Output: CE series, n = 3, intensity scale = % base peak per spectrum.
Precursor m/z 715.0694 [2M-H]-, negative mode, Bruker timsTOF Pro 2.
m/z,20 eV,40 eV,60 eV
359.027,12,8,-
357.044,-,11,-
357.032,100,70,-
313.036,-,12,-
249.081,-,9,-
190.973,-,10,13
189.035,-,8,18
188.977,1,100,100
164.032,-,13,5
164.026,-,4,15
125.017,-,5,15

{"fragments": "357.032 C14H14ClN2O5S-, 125.017 C7H6Cl-", "formula": "C14H15ClN2O5S", "smiles": "c1(S(=O)(=O)N(C)Cc2cc(C)on2)cc(Cl)cc(C(=O)O)c1C", "name": "5-chloro-2-methyl-3-{methyl[(5-methyl-1,2-oxazol-3-yl)methyl]sulfamoyl}benzoic acid"}
